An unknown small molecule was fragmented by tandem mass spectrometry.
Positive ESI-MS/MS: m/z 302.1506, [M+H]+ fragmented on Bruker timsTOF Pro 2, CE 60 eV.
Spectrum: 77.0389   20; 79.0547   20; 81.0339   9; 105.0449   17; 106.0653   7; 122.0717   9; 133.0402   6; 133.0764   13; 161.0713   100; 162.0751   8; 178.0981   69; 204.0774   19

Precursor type [M+H]+; M(neutral) = 302.1506 - 1.0073 = 301.1433 Da.
Formula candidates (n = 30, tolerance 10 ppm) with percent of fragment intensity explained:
C9H19N9OS 0.0 ppm, 97%
C16H19N3O3 +2.3 ppm, 97%
C10H20N7O2P +5.7 ppm, 91%
C9H16FN9O2 +7.4 ppm, 97%
C11H17F2N7O -9.8 ppm, 91%
Parsimony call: C16H19N3O3 (+2.3 ppm, RDBE 9) beats C9H19N9OS, which covers the fragments equally but needs more heteroatom kinds.
Fragment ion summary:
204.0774 C10H10N3O2+, loss of C6H10O
178.0981 C9H12N3O+, loss of C7H8O2
161.0713 C9H9N2O+, loss of C7H11NO2
133.0764 C8H9N2+, loss of C8H11NO3
105.0449 C6H5N2+, loss of C10H15NO3
79.0547 C6H7+, loss of C10H13N3O3
77.0389 C6H5+, loss of C10H15N3O3
Fragment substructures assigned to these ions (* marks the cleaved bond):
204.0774 *C(=O)Nc1ccc(N2CCCC2=O)cn1
178.0981 *Nc1ccc(N2CCCC2=O)cn1
161.0713 *c1ccc(N2CCCC2=O)cn1
So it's O=C(Nc1ccc(N2CCCC2=O)cn1)C1CC2CCC1O2, which fits C16H19N3O3.
